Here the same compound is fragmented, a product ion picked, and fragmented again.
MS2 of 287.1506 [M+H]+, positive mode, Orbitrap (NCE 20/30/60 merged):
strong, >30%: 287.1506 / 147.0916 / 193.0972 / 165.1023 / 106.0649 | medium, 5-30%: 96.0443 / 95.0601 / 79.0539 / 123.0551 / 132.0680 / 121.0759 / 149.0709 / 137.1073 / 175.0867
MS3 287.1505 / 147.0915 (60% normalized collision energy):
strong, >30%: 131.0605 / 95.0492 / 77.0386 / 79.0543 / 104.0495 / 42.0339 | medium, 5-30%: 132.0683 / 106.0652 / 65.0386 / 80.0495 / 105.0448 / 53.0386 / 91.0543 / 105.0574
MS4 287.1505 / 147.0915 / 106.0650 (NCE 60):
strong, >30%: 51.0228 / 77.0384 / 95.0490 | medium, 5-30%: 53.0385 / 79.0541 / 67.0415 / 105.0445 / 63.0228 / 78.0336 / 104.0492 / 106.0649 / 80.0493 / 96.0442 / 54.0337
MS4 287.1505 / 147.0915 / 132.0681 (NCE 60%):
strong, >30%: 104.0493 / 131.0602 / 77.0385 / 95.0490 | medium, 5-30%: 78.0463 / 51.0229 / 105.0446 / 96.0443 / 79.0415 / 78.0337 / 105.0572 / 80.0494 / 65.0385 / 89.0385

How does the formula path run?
C15H19N4O2+, minus C6H8N2O2 gives C9H11N2+, minus C2H3N gives C7H8N+
C15H19N4O2+, minus C6H8N2O2 gives C9H11N2+, minus CH3 gives C8H8N2+
formula	C15H18N4O2
smiles	Cn1cc(C(=O)Nc2ccncc2)c(C2CCOCC2)n1
name	1-methyl-3-(oxan-4-yl)-N-(pyridin-4-yl)-1H-pyrazole-4-carboxamide
